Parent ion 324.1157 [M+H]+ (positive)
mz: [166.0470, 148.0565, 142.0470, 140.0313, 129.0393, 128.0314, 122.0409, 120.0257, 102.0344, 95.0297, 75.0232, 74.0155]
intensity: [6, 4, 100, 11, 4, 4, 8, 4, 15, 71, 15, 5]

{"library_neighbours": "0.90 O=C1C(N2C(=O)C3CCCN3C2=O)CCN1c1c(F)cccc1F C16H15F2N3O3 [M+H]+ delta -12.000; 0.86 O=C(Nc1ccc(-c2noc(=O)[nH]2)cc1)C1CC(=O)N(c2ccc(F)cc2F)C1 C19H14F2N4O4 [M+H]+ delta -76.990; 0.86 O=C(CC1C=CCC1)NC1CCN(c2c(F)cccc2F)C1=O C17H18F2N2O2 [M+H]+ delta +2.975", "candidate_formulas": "C15H15F2N3O3 (+0.9 ppm), C10H19ClFN7S (-3.4 ppm), C7H20ClF2N7OS (-6.9 ppm), C13H23ClNO4P (+9.6 ppm); 56 CHNOPSFCl formulas within 10 ppm", "formula": "C15H15F2N3O3", "fragments": "166.0470 C9H6F2N+; 142.0470 C7H6F2N+; 140.0313 C7H4F2N+; 95.0297 C6H4F+; 75.0232 C6H3+", "smiles": "CCCc1nn(C2CCN(c3c(F)cccc3F)C2=O)c(=O)o1", "instrument": "Bruker timsTOF Pro 2", "collision_energy": "60 eV", "ccs": "169.0"}
